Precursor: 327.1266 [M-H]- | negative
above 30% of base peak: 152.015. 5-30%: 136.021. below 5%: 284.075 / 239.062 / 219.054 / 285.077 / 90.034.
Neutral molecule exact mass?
328.1336
Which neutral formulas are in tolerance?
C17H17FN4O2 (+1.0 ppm), C16H24O5S (-1.7 ppm), C17H25FOS2 (+2.4 ppm), C17H20N4OS (-5.8 ppm), C11H22ClFN4O4 (+7.7 ppm); 50 CHNOPSFCl formulas within 10 ppm
Based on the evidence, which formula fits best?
C17H17FN4O2
What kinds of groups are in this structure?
amide; benzene ring; aryl fluoride
Propose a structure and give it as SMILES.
O=C(Nc1ccc(F)cc1OCCC)c1ccc2c(c1)nnn2C
Identified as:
N-(4-fluoro-2-propoxyphenyl)-1-methyl-1H-1,2,3-benzotriazole-5-carboxamide
Instrument:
Bruker timsTOF Pro 2
Collision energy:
40 eV
CCS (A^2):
180.0
